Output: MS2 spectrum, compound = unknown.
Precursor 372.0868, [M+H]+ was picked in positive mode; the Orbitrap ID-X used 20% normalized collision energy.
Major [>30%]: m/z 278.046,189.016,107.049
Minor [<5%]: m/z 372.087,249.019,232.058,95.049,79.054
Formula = C17H16F3NO3S
Smiles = C1CN(C(=O)c2cccc(OC(F)(F)F)c2)CCSC1c1ccco1
